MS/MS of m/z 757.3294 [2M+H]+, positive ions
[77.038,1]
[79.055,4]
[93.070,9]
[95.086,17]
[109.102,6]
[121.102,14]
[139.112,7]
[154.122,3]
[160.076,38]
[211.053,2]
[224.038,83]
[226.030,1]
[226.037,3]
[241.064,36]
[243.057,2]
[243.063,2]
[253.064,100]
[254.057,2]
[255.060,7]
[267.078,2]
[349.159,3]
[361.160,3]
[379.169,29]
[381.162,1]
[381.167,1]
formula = C19H26N2O4S
smiles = CC(=O)N1CCc2ccc(S(=O)(=O)N3CCC4(CCOCC4)C3C)cc21
instrument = Bruker timsTOF Pro 2
collision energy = 60 eV
ccs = 262.4
